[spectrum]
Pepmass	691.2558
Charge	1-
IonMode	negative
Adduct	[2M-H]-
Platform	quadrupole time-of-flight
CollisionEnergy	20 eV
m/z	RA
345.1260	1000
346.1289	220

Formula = C18H19FN2O4
Fragments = 345.1260 C18H18FN2O4-
